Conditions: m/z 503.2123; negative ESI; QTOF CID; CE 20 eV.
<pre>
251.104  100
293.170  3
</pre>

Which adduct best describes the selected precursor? [2M-H]-
Which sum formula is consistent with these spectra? C12H16N2O4
Best-matching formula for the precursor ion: C24H31N4O8-
MS2 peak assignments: 251.104 C12H15N2O4-
